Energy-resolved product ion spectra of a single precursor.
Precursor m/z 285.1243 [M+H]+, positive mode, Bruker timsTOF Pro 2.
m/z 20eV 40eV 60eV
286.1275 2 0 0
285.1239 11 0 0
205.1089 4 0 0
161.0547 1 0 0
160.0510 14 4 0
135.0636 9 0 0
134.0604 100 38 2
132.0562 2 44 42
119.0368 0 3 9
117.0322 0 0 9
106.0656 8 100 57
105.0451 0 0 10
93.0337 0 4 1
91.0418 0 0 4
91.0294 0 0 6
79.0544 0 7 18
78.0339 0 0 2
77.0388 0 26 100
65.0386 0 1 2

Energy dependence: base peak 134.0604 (C8H8NO+) at low CE -> 77.0388 (C6H5+) at high CE.
1. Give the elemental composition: C16H16N2O3
2. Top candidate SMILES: CC(=O)Nc1ccc(OC(=O)N(C)c2ccccc2)cc1
3. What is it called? 4-acetamidophenyl N-methyl-N-phenylcarbamate
